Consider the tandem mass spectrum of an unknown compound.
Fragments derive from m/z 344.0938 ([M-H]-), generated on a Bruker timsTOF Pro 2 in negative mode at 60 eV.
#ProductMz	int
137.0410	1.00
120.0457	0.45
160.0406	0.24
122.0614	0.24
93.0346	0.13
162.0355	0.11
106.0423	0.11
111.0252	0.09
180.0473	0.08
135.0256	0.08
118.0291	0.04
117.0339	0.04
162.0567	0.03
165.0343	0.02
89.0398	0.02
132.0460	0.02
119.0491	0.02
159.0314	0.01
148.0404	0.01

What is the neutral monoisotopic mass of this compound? 345.1013
Which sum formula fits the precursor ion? C18H15FNO5-
Peak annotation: 160.0406 C9H6NO2-, 137.0410 C8H6FO-, 122.0614 C7H8NO-, 120.0457 C7H6NO-, 93.0346 C6H5O-
Can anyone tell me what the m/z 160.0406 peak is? C9H6NO2-
Which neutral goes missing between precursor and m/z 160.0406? C9H9FO3
Which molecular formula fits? C18H16FNO5
Double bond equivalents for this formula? 11
Groups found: carboxylic acid; amide; benzene ring; aryl fluoride
Identify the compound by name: 2-(3-{[(7-fluoro-2,3-dihydro-1-benzofuran-2-yl)formamido]methyl}phenoxy)acetic acid
Structure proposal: O=C(O)COc1cccc(CNC(=O)C2Cc3cccc(F)c3O2)c1
